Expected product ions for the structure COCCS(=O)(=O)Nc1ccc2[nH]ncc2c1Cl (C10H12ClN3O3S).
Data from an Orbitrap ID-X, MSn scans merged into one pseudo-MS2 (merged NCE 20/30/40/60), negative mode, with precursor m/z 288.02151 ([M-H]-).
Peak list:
(288.02110 100)[C10H11ClN3O3S-]  (255.99509 63)[C9H7ClN3O2S-]  (166.01759 57)[C7H5ClN3-]  (165.00977 28)  (129.03303 22)  (63.96224 12)[O2S-]  (228.97137 7)  (123.01180 6)[C3H7O3S-]
